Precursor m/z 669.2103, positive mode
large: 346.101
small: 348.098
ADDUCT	[2M+Na]+
FORMULA	C15H18FN3O2S
PRECURSOR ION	C30H36F2N6NaO4S2+
INSTRUMENT	Bruker timsTOF Pro 2
COLLISION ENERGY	stepped 20/40/60 eV
CCS	246.8
